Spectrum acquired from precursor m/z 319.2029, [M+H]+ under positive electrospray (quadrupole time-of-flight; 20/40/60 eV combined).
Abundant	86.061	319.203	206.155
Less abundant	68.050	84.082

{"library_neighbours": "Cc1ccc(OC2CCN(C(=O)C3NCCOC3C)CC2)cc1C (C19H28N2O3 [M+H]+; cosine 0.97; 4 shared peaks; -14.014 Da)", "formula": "C18H26N2O3", "precursor_ion": "C18H27N2O3+", "groups": "amide; alcohol; secondary amine; benzene ring; piperidine; pyrrolidine", "name": "5-[4-(2,6-dimethylphenoxy)piperidine-1-carbonyl]pyrrolidin-3-ol", "smiles": "Cc1cccc(C)c1OC1CCN(C(=O)C2CC(O)CN2)CC1"}
